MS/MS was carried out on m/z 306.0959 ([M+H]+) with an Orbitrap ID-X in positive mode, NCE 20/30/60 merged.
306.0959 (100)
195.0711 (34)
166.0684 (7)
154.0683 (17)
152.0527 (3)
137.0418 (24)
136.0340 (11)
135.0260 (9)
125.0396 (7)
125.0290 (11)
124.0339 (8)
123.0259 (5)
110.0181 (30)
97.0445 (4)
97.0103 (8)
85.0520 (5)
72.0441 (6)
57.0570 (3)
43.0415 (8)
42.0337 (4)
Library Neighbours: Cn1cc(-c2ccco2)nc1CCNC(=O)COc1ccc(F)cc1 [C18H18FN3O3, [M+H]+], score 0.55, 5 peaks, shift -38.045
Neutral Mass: 305.0886
Candidate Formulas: C16H16FNO2S (+0.1 ppm), C14H10F3N5 (-0.7 ppm), C8H20FN3O4S2 (+2.3 ppm); 23 CHNOPSFCl formulas within 5 ppm
Formula: C16H16FNO2S
Precursor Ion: C16H17FNO2S+
Fragments: 195.0711 C10H13NOS+; 137.0418 C8H9S+; 110.0181 C6H6S+
Smiles: O=C(COc1ccc(F)cc1)N1CCC(c2ccsc2)C1
